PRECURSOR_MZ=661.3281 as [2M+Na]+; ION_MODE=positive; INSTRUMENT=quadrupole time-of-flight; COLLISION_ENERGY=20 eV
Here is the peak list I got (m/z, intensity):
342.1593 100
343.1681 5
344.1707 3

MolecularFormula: C17H22FN3O2. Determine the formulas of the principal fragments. 342.1593 C17H22FN3NaO2+.
